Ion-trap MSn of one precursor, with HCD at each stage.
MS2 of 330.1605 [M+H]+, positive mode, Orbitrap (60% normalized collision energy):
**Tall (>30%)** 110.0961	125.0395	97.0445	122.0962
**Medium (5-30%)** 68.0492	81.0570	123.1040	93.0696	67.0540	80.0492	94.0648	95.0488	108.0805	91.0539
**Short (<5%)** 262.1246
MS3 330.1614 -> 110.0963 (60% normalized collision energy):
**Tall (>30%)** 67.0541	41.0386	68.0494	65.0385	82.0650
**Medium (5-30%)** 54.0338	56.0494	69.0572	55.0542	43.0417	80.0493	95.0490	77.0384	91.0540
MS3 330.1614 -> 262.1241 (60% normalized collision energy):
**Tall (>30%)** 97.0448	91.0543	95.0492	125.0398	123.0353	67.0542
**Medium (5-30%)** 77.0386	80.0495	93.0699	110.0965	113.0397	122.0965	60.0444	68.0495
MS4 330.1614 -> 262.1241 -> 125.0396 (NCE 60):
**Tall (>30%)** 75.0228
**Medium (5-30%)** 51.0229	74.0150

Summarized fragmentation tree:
C18H21FN3O2+ -(C11H9FN2O2)-> C7H12N+
C18H21FN3O2+ -(C3H4N2)-> C15H17FNO2+ -(C8H11NO)-> C7H6FO+
1. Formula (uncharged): C18H20FN3O2
2. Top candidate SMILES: O=C(COc1ccccc1F)N1C2CCC1CC(n1cccn1)C2
